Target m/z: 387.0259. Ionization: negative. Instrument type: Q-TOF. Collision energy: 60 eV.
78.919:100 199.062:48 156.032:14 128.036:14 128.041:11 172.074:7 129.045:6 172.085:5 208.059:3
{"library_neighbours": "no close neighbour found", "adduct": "[M-H]-", "formula": "C17H14BrFN4O", "precursor_ion": "C17H13BrFN4O-", "fragments": "199.062 C10H7N4O-; 128.036 C8H4N2-; 78.919 Br-", "groups": "amide; benzene ring; aryl fluoride; aryl bromide", "name": "2-(2-bromo-5-fluorophenyl)-N-[4-(3-methyl-1H-1,2,4-triazol-5-yl)phenyl]acetamide", "smiles": "n1[nH]c(-c2ccc(NC(=O)Cc3cc(F)ccc3Br)cc2)nc1C"}
